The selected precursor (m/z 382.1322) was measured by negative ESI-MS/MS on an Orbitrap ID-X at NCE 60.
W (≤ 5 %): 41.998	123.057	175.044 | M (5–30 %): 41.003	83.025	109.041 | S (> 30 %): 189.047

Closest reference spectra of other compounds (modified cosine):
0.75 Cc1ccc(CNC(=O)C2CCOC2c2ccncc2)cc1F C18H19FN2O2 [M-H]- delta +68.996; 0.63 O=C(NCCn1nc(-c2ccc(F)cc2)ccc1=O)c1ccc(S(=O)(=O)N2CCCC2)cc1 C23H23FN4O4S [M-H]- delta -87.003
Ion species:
[M-H]-
Which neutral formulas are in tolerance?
C19H18FN5O3 (+0.3 ppm), C14H27ClF4NO2P (-2.4 ppm), C14H27ClFN5S2 (+3.7 ppm); 49 CHNOPSFCl formulas within 5 ppm
Empirical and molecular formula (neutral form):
C19H18FN5O3
Main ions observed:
189.047 C10H6FN2O-, 123.057 C6H7N2O-, 109.041 C5H5N2O-, 41.998 CNO-, 41.003 C2HO-
Structural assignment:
C(Cn1nc(-c2ccc(F)cc2)ccc1=O)NC(=O)Cn1cnc(C)cc1=O
